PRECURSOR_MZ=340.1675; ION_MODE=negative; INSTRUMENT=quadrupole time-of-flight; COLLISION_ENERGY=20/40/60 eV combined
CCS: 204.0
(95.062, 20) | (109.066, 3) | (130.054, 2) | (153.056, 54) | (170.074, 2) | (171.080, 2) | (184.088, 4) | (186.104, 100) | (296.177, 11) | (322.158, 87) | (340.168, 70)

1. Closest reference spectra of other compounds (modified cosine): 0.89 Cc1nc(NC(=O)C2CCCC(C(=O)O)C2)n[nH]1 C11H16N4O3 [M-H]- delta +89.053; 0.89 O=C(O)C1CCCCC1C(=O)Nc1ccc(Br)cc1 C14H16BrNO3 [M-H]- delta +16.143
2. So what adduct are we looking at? [M-H]-
3. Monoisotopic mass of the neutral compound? 341.1739
4. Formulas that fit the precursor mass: C11H25ClFN7O2 (+1.6 ppm), C19H23N3O3 (+2.4 ppm), C14H21F2N7O (-8.2 ppm); 41 CHNOPSFCl formulas within 10 ppm
5. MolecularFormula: C19H23N3O3
6. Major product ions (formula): 322.158 C19H20N3O2-; 296.177 C18H22N3O-; 186.104 C11H12N3-; 153.056 C8H9O3-; 95.062 C5H7N2-
7. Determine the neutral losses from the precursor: H2O (water) to 322.158, CO2 (carbon dioxide) to 296.177
8. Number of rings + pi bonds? 10
9. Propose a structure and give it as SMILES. Cc1cc(C)n(-c2cccc(NC(=O)C3CCC(C(=O)O)CC3)c2)n1
10. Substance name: (1r,4r)-4-{[3-(3,5-dimethyl-1H-pyrazol-1-yl)phenyl]carbamoyl}cyclohexane-1-carboxylic acid
